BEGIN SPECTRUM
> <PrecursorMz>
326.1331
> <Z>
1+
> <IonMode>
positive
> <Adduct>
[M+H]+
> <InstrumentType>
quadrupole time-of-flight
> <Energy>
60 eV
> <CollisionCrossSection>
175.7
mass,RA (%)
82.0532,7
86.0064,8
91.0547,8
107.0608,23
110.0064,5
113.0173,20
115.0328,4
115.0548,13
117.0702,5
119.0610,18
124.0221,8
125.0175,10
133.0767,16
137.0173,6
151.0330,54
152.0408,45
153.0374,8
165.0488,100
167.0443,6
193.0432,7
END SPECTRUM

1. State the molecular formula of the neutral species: C18H19N3OS
2. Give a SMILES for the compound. C(Cc1csc2nc(C)cn12)C(=O)NCC1Cc2ccccc21
